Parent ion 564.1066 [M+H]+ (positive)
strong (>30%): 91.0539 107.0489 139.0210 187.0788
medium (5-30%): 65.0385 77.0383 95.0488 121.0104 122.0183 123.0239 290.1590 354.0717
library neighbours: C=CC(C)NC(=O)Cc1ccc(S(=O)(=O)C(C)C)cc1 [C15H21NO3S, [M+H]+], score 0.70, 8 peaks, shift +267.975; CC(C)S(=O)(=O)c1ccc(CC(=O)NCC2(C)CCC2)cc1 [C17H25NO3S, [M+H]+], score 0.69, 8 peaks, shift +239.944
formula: C25H20F7NO4S
fragments: 139.0210 C7H7OS+; 121.0104 C7H5S+; 91.0539 C7H7+
diagnostic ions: 91.0539 = benzyl/tropylium, 77.0383 = phenyl
rdbe: 13
smiles: CCS(=O)(=O)c1ccc(CC(=O)Nc2ccc(-c3ccc(C(O)(C(F)(F)F)C(F)(F)F)cc3F)cc2)cc1
instrument: Orbitrap ID-X, MSn scans merged into one pseudo-MS2
collision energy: NCE 20/40/45/60 merged
